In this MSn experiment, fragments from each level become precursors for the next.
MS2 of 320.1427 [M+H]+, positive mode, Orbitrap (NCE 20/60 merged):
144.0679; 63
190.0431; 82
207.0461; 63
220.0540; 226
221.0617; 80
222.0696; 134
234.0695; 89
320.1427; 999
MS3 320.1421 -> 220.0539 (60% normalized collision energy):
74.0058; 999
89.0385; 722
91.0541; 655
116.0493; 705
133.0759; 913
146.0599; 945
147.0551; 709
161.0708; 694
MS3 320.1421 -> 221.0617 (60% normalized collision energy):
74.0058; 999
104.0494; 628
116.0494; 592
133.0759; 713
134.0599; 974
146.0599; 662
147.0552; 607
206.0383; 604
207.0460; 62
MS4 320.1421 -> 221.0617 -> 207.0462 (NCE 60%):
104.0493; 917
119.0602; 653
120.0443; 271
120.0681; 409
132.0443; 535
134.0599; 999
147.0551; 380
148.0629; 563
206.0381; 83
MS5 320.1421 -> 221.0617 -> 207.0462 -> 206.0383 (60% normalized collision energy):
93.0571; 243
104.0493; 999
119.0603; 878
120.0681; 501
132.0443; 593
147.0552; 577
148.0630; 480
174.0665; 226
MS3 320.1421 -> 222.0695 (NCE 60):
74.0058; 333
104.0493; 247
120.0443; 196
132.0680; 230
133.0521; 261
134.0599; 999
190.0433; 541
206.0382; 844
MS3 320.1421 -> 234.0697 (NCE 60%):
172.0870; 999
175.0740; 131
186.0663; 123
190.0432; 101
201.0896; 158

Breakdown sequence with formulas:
C16H22N3O2S+ -(C6H12O)-> C10H10N3OS+
C16H22N3O2S+ -(C6H11O)-> C10H11N3OS+ -(CH2)-> C9H9N3OS+ -(H)-> C9H8N3OS+
C16H22N3O2S+ -(C6H10O)-> C10H12N3OS+
C16H22N3O2S+ -(C5H10O)-> C11H12N3OS+
Question: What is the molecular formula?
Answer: C16H21N3O2S
Question: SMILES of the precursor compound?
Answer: COc1ccccc1-c1nnc(SCC(=O)C(C)(C)C)n1C
